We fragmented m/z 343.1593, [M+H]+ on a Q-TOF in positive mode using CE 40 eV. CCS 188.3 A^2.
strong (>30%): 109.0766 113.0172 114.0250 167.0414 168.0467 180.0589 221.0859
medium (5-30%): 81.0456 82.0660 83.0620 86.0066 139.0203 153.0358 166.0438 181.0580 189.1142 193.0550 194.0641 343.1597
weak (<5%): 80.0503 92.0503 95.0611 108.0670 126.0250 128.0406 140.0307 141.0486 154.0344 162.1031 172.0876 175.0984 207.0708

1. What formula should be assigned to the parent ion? C18H23N4OS+
2. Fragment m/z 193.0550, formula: C8H9N4S+
3. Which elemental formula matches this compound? C18H22N4OS
4. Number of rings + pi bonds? 10
5. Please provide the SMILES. Cc1cn2nc(N3CCC(Oc4c(C)cccc4C)CC3)sc2n1
